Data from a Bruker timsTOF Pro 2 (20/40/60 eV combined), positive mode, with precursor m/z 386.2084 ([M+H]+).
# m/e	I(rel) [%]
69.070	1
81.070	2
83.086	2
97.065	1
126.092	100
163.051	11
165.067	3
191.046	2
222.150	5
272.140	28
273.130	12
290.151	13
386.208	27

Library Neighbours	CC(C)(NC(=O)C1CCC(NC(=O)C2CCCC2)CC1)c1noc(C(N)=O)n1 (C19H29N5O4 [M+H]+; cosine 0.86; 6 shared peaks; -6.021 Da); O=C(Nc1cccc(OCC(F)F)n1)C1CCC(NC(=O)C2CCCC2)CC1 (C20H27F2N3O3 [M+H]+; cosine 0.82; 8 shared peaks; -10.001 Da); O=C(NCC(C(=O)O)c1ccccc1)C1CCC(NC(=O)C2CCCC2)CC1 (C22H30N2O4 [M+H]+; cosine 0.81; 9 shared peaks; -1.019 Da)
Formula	C21H27N3O4
Name	4-cyclopentaneamido-N-(3-methyl-2-oxo-2,3-dihydro-1,3-benzoxazol-6-yl)cyclohexane-1-carboxamide
Smiles	Cn1c(=O)oc2cc(NC(=O)C3CCC(NC(=O)C4CCCC4)CC3)ccc21
